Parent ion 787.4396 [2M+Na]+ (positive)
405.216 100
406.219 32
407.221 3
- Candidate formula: C23H30N2O3
- Fragmentation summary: 405.216 C23H30N2NaO3+
- MS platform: Bruker timsTOF Pro 2
- Which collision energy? 40 eV
- Collision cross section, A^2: 268.9
